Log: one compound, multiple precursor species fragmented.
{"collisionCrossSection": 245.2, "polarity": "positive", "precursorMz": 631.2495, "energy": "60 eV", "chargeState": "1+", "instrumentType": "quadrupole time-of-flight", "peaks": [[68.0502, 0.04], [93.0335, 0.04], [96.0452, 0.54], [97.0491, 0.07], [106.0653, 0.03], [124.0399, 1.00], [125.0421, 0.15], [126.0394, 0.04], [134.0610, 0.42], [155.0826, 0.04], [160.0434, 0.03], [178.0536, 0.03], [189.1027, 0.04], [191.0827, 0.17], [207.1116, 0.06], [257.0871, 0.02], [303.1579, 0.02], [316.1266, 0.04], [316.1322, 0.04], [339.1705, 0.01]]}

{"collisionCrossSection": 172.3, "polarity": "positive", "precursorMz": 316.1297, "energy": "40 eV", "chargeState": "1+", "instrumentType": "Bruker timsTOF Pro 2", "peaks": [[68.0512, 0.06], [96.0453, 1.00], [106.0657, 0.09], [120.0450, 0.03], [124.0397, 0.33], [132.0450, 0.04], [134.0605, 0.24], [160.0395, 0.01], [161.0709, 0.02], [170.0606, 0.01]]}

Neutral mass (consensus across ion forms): 315.1211 from 631.2495 as [2M+H]+; 315.1224 from 316.1297 as [M+H]+
Provide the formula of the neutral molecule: C16H17N3O4
What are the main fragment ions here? from the [2M+H]+ precursor, 191.0827 C10H11N2O2+, 134.0610 C8H8NO+, 124.0399 C6H6NO2+, 96.0452 C5H6NO+, 68.0502 C4H6N+
Predicted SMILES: c1ccc2c(c1)N(C(=O)c1oc(C)nc1C)CC(C(=O)NC)O2
